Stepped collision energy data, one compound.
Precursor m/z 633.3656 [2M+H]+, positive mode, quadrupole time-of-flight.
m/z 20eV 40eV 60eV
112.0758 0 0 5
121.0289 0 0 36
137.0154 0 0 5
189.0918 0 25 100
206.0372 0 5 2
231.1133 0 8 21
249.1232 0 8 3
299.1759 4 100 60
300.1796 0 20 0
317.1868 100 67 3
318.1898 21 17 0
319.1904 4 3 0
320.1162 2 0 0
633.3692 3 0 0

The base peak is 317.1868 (C18H25N2O3+) when the collision energy is low and 189.0918 (C12H13O2+) when it is high.
Exercise: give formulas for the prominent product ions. 317.1868 C18H25N2O3+; 299.1759 C18H23N2O2+; 231.1133 C13H15N2O2+; 189.0918 C12H13O2+; 121.0289 C7H5O2+
Formula: C18H24N2O3
Structure, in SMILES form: O=C1CCCC(CNC(=O)c2cccc(OC3CCCC3)c2)N1
